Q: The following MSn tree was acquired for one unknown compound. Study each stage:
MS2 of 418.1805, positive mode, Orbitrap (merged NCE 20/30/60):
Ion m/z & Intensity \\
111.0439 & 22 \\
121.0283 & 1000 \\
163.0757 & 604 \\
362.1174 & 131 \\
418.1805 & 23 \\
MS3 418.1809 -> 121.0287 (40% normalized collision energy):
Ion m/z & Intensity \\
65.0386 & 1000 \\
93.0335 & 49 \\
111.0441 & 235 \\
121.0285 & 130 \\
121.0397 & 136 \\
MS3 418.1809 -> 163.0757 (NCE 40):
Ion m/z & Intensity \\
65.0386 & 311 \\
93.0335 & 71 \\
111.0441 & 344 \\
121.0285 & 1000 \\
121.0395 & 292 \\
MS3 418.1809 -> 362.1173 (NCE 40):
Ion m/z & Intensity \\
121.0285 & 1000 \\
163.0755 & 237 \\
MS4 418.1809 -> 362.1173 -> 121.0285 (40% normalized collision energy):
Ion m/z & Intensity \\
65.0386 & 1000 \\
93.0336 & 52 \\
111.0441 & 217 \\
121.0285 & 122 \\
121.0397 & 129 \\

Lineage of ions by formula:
C21H28N3O4S+ -(C14H23N3O2S)-> C7H5O2+
C21H28N3O4S+ -(C11H17N3O2S)-> C10H11O2+
C21H28N3O4S+ -(C4H8)-> C17H20N3O4S+ -(C10H15N3O2S)-> C7H5O2+
Determine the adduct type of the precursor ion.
[M+H]+
What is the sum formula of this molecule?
C21H27N3O4S
Proposed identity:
autogramin-2
Canonical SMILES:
CC(C)Oc1ccc(C(=O)Nc2nc3c(s2)CN(C(=O)OC(C)(C)C)CC3)cc1
